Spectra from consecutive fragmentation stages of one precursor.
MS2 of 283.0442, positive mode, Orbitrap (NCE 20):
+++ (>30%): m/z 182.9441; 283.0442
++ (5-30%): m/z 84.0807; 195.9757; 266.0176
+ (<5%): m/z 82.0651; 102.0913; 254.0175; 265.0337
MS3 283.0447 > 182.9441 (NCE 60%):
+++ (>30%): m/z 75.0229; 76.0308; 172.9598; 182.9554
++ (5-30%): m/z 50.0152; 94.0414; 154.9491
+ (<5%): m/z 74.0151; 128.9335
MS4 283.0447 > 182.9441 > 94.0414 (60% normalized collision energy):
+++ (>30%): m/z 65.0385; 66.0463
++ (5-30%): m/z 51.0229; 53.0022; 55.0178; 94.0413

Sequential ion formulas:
C12H16BrN2O+ -(C5H12N2)-> C7H4BrO+
- Adduct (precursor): [M+H]+
- Provide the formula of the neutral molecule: C12H15BrN2O
- Which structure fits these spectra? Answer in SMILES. NCC1CCN(C(=O)c2ccc(Br)cc2)C1
